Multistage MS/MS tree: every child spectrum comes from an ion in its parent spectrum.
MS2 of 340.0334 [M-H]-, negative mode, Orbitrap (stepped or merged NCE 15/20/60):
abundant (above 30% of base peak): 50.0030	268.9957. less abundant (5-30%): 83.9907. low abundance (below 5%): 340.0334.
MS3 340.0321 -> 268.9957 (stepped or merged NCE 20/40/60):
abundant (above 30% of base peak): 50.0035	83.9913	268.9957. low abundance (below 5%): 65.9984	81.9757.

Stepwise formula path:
C14H12ClFN3O2S- -(C3H5NO)-> C11H7ClFN2OS-
MolecularFormula:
C14H13ClFN3O2S
Molecular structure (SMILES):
CCNC(=O)c1nc(C(=O)NCc2ccc(F)c(Cl)c2)cs1
